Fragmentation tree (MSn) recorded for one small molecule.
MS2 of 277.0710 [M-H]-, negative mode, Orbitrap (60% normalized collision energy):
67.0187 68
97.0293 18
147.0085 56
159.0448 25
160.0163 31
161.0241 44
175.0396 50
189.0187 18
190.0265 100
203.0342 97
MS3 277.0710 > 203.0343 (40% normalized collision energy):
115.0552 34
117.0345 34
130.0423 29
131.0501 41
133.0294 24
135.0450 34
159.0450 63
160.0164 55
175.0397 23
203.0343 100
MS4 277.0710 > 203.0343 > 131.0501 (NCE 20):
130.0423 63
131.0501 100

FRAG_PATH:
C14H13O6- -(C3H6O2)-> C11H7O4- -(C2O3)-> C9H7O-
{"formula": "C14H14O6", "name": "3-(5,7-dimethoxy-4-oxochromen-2-yl)propanoic acid", "smiles": "COc1cc(OC)c2c(=O)cc(CCC(=O)O)oc2c1"}
